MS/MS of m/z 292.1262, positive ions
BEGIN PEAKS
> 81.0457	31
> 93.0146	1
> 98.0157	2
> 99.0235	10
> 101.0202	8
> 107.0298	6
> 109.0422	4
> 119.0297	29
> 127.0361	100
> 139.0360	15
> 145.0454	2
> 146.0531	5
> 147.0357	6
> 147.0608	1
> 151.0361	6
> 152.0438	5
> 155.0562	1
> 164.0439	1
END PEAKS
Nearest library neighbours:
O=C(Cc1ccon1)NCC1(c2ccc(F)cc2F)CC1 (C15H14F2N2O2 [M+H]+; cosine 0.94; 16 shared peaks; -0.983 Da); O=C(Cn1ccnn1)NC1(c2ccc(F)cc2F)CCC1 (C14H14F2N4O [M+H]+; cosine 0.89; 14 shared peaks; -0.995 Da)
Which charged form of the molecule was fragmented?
[M+H]+
Candidate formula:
C15H15F2N3O
Annotated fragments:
152.0438 C9H6F2+, 151.0361 C9H5F2+, 139.0360 C8H5F2+, 127.0361 C7H5F2+, 119.0297 C8H4F+
Which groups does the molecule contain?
amide, benzene ring, pyrazole, aryl fluoride
In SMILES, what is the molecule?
[nH]1nccc1CC(=O)NCC1(c2ccc(F)cc2F)CC1
Which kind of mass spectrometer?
Bruker timsTOF Pro 2
Collision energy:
60 eV
CCS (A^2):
165.9
